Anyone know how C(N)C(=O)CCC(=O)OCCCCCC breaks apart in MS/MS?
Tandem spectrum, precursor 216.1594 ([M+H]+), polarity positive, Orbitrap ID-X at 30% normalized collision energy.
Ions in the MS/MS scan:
ProductMz	height (%)	Ion
132.065	2	C5H10NO3+
115.039	3	C5H7O3+
114.055	71	C5H8NO2+
96.044	5	C5H6NO+
86.060	100	C4H8NO+
72.044	3	C3H6NO+
68.049	6	C4H6N+
57.070	4	C4H9+
55.018	9	C3H3O+
43.054	5	C3H7+
41.038	4	C3H5+
